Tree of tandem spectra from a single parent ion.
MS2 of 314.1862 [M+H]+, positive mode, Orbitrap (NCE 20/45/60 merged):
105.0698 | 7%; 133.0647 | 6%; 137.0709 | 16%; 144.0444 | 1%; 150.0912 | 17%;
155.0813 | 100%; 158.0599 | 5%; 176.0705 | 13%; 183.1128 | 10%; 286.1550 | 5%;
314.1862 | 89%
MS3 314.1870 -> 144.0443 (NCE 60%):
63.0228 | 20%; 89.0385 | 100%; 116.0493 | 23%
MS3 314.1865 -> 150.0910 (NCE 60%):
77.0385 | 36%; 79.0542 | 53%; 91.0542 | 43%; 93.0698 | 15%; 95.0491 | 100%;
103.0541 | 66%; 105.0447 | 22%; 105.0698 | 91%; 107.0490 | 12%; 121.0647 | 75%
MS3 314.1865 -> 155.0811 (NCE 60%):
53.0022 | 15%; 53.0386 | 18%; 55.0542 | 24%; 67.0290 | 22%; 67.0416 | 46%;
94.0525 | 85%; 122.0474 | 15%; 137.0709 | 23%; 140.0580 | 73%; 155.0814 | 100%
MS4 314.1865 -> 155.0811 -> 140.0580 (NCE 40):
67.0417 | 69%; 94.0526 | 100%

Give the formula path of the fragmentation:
C18H24N3O2+ -(C9H18N2O)-> C9H6NO+
C18H24N3O2+ -(C9H12N2O)-> C9H12NO+
Question: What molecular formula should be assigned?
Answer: C18H23N3O2
Question: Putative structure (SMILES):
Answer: CCn1nc(C(C)C)cc1C(=O)N1CCc2ccc(O)cc2C1
